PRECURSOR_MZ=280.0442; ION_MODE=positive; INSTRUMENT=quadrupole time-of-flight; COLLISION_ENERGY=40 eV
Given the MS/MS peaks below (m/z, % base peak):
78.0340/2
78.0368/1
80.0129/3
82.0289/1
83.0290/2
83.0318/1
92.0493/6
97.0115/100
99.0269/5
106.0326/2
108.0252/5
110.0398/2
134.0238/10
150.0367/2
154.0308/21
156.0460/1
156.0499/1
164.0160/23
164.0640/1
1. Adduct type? [M+H]+
2. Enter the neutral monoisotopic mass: 279.0365
3. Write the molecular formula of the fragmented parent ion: C13H11FNO3S+
4. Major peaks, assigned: 154.0308 C7H5FNO2+; 134.0238 C7H4NO2+; 108.0252 C6H3FN+; 92.0493 C6H6N+
5. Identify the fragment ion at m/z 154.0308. C7H5FNO2+
6. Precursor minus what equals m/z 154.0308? C6H6OS
7. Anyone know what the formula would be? C13H10FNO3S
8. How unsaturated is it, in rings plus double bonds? 9
9. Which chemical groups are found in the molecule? carboxylic acid; amide; benzene ring; thiophene; aryl fluoride
10. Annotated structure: c1cc(NC(=O)Cc2ccsc2)cc(C(=O)O)c1F
